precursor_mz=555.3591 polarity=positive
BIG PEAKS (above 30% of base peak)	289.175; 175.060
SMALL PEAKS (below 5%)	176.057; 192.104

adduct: [2M+Na]+
formula: C12H22N6O
fragments: 289.175 C12H22N6NaO+; 175.060 C6H8N4NaO+
smiles: CCn1cnnc1CNC(=O)N1CCN(C)CC1C
instrument: Bruker timsTOF Pro 2
collision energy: 20/40/60 eV combined
ccs: 242.9
